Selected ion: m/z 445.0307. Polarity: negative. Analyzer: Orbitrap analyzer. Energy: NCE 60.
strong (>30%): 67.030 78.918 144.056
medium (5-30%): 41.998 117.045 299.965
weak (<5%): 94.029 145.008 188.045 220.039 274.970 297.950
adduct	[M-H]-
fragments	78.918 Br-, 67.030 C3H3N2-, 41.998 CNO-
formula	C22H15BrN4O2
groups	amide, ketone, benzene ring, pyridine, pyrazole, aryl bromide
smiles	O=C(Nc1ccc(C(=O)c2ccc(Br)cc2)cc1)c1ccc(-n2cccn2)nc1
